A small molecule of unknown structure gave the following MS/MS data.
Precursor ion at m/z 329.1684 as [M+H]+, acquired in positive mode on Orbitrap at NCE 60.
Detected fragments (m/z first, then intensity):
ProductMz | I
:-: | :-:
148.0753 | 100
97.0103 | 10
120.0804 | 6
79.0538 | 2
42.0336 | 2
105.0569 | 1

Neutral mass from [M+H]+: 329.1684 - 1.0073 = 328.1611 Da.
Within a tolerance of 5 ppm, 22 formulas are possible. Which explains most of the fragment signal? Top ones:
C19H24N2OS +0.6 ppm, 100%
C11H20N8O4 +1.1 ppm, 92%
C9H22F2N8OS +1.8 ppm, 12%
C16H25FN2O2S -2.9 ppm, 100%
C16H22F2N2O3 +3.9 ppm, 100%
Tie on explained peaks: C19H24N2OS vs C16H22F2N2O3. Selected C19H24N2OS at +0.6 ppm, RDBE 9.
Interpreting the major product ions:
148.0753 C9H10NO+, loss of C10H15NS
120.0804 C8H10N+, loss of C11H15NOS
97.0103 C5H5S+, loss of C14H20N2O
Cleaved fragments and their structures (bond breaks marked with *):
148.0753 *C(=O)c1ccc(N(C)C)cc1
120.0804 *c1ccc(N(C)C)cc1
Hence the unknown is CN(C)c1ccc(C(=O)NCC2(c3cccs3)CCCC2)cc1, corresponding to C19H24N2OS.
